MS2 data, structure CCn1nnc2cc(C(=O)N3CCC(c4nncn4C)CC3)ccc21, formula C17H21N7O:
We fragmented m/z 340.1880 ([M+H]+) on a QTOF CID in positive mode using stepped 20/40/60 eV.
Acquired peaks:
m/z (Th) | relative abundance | Ion
---: | ---: | ---:
90.034 | 23 | C6H4N+
91.054 | 6 | 
117.058 | 8 | 
118.029 | 100 | 
165.114 | 4 | C8H13N4+
174.067 | 67 | C9H8N3O+
193.109 | 2 | C9H13N4O+
340.189 | 61 | C17H22N7O+
